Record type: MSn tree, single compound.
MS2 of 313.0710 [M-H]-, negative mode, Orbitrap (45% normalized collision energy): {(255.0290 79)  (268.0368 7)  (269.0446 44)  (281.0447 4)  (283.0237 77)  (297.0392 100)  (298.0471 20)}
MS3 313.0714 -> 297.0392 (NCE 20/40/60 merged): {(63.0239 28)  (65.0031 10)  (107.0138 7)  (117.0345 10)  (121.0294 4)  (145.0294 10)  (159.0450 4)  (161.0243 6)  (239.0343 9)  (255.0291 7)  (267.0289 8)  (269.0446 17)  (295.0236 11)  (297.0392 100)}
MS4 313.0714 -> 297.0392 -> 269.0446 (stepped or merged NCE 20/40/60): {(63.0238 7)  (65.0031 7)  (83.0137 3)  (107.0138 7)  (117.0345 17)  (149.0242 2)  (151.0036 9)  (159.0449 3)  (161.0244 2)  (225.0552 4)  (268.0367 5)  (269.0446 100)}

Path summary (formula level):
C17H13O6- -(CH4)-> C16H9O6- -(CO)-> C15H9O5-
formula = C17H14O6
smiles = COc1ccc(-c2cc(=O)c3c(O)cc(O)cc3o2)cc1OC
name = 4'-METHYLCHRYSOERIOL
